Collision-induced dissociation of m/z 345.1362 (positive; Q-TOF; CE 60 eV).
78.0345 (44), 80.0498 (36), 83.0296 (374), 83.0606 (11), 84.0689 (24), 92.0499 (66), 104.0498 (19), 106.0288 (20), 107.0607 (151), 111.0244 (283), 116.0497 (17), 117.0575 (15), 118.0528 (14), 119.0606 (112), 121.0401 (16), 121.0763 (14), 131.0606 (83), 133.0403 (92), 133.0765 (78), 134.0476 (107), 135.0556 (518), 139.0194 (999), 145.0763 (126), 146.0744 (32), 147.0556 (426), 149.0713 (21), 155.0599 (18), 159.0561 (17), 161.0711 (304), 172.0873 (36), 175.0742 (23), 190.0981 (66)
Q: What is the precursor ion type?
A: [M+H]+
Q: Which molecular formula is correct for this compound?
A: C17H17FN4O3
Q: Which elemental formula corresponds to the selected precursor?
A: C17H18FN4O3+
Q: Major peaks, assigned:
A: 161.0711 C9H9N2O+, 147.0556 C8H7N2O+, 145.0763 C9H9N2+, 139.0194 C7H4FO2+, 135.0556 C7H7N2O+, 111.0244 C6H4FO+, 107.0607 C6H7N2+, 83.0296 C5H4F+
Q: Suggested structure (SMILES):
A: c1(C(N)=O)cccnc1N1CCN(C(=O)c2ccc(F)cc2O)CC1
